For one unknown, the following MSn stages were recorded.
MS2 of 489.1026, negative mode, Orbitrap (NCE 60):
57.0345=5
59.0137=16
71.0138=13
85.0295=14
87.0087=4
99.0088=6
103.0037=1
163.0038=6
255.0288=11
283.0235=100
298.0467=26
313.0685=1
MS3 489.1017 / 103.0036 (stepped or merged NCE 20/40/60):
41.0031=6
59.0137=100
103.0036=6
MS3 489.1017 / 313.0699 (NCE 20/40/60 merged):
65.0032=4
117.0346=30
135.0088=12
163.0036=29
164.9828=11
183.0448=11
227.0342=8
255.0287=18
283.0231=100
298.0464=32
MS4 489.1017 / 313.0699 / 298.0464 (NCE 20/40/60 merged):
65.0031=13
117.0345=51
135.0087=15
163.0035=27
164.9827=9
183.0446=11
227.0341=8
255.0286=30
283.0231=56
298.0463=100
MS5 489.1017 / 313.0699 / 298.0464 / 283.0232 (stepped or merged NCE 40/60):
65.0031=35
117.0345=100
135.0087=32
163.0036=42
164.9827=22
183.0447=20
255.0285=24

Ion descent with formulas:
C23H21O12-, minus C20H18O8 gives C3H3O4-
C23H21O12-, minus C6H8O6 gives C17H13O6-, minus CH3 gives C16H10O6-, minus CH3 gives C15H7O6-
adduct	[M-H]-
formula	C23H22O12
np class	Shikimates and Phenylpropanoids > Flavonoids
smiles	COc1ccc(-c2cc(=O)c3c(O)c(OC)c(OC4OC(C(=O)O)C(O)C(O)C4O)cc3o2)cc1
name	Comanthoside B
